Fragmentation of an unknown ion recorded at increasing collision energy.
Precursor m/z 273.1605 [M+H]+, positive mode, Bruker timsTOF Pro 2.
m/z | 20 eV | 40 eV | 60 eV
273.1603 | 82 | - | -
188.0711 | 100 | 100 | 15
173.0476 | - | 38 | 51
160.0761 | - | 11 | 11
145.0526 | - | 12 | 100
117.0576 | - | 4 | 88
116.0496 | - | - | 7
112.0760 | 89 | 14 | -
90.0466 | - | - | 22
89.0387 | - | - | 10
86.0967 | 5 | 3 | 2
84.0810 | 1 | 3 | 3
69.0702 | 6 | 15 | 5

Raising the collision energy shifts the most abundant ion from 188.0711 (C11H10NO2+) to 145.0526 (C9H7NO+).
Fragments: 188.0711 C11H10NO2+, 173.0476 C10H7NO2+, 160.0761 C10H10NO+, 145.0526 C9H7NO+, 117.0576 C8H7N+, 112.0760 C6H10NO+, 69.0702 C5H9+
Formula: C16H20N2O2
Smiles: COc1ccc2[nH]c(C)c(C(=O)N3CCCCC3)c2c1
